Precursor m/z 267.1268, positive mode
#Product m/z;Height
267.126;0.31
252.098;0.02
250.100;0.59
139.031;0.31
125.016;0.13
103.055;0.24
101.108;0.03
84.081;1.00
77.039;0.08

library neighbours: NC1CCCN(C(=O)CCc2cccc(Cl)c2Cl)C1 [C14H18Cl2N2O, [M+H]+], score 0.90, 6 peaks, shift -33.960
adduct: [M+H]+
formula: C14H19ClN2O
smiles: NC1CCCN(C(=O)CCc2ccccc2Cl)C1
instrument: Bruker timsTOF Pro 2
collision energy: 20/40/60 eV combined
ccs: 156.0
